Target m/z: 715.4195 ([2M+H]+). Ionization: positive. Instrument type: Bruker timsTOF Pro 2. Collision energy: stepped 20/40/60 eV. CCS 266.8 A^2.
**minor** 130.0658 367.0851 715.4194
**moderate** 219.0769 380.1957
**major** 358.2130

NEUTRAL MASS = 357.2052
FORMULA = C20H27N3O3
FRAGMENTS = 358.2130 C20H28N3O3+, 219.0769 C11H11N2O3+
SMILES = CC(=O)Nc1cc(NC(C)=O)cc(C(=O)N2CCC3CCCCC3C2)c1
NAME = N-[3-(decahydroisoquinoline-2-carbonyl)-5-acetamidophenyl]acetamide
